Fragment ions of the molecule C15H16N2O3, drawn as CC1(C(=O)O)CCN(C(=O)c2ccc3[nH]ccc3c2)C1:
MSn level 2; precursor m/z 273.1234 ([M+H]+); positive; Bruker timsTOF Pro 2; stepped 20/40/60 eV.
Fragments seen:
strong (>30%): 116.050 144.045
medium (5-30%): 89.039 273.125
weak (<5%): 84.081 128.071 227.119
CCS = 161.8
